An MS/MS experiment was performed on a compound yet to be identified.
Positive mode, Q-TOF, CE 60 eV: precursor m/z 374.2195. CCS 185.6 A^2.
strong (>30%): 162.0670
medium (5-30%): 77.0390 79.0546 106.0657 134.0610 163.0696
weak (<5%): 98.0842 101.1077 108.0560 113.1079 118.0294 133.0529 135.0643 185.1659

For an [M+H]+ ion, the uncharged species has mass 374.2195 - 1.0073 = 373.2122 Da.
A 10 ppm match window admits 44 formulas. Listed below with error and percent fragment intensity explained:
C19H27N5O3 +2.2 ppm, 100%
C13H28N9O2P +5.0 ppm, 100%
C14H25F2N9O -7.5 ppm, 99%
C17H26F3N5O +8.8 ppm, 99%
Candidate C19H27N5O3 preferred (+2.2 ppm, RDBE 9); candidates such as C13H28N9O2P achieve the same coverage only with more heteroatom kinds.
Product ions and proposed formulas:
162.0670 C8H8N3O+, loss of C11H20N2O2
134.0610 C8H8NO+, loss of C11H20N4O2
108.0560 C5H6N3+, loss of C14H22N2O3
106.0657 C7H8N+, loss of C12H20N4O3
79.0546 C6H7+, loss of C13H21N5O3
77.0390 C6H5+, loss of C13H23N5O3
Explained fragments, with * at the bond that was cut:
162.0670 *Cc1c(C)[nH]c2ccnn2c1=O
Pretty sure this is Cc1[nH]c2ccnn2c(=O)c1CC(=O)N1CCN(C2CCOCC2)CC1C - formula checks out as C19H27N5O3.
